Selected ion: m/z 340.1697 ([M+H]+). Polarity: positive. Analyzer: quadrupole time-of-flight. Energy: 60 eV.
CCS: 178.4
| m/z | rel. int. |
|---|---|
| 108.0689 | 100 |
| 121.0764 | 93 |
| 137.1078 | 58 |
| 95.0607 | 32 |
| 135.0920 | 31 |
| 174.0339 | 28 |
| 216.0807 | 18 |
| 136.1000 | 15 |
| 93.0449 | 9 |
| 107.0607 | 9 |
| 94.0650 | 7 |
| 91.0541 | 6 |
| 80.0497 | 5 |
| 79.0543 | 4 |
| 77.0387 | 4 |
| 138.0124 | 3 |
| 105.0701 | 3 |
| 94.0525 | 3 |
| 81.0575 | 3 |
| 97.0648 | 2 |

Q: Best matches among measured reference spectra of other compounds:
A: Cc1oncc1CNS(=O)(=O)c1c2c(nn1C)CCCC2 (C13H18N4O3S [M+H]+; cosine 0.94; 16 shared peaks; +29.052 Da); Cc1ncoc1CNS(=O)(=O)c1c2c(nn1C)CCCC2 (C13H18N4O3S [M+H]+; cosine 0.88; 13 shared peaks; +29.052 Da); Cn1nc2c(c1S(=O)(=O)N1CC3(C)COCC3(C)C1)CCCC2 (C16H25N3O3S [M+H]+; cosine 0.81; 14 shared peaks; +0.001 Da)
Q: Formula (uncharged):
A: C16H25N3O3S
Q: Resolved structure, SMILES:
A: Cn1nc2c(c1S(=O)(=O)NC1C3CCOC3C1(C)C)CCCC2
